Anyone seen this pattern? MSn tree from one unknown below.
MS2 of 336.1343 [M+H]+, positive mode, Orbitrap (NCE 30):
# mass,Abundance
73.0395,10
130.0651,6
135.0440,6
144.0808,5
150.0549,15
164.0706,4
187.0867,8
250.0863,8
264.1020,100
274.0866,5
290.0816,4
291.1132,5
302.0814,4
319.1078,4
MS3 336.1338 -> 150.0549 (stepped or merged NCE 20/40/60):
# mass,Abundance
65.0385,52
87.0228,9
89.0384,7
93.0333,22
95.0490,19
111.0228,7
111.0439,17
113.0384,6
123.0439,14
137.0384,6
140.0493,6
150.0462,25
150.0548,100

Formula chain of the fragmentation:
C19H18N3O3+ -(C11H10N2O)-> C8H8NO2+
formula: C19H17N3O3
smiles: c12cc(C3NC(C(N)=O)Cc4c3[nH]c3ccccc43)ccc1OCO2
